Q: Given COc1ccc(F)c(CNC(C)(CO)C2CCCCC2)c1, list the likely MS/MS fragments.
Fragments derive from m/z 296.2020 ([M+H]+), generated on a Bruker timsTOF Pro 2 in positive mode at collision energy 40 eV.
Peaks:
>30%:
139.056 [C8H8FO+]
5-30%:
81.070 [C6H9+]; 109.045 [C7H6F+]
<5%:
67.054 [C5H7+]; 79.054 [C6H7+]; 91.054 [C7H7+]; 123.117 [C9H15+]
